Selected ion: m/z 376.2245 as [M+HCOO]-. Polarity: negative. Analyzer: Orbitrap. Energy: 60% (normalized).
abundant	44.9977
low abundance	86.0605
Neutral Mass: 331.2260
Candidate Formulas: C19H29N3O2 (+1.0 ppm), C12H29N9S (-1.1 ppm), C18H34ClNO2 (-4.6 ppm), C14H29F4N3O (+4.9 ppm); 8 CHNOPSFCl formulas within 5 ppm
Formula: C19H29N3O2
Precursor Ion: C20H30N3O4-
Fragments: 86.0605 C4H8NO-
Smiles: c1ccc2c(c1)OCC2C(C)NC(=O)NCC1CCN(CCC)C1
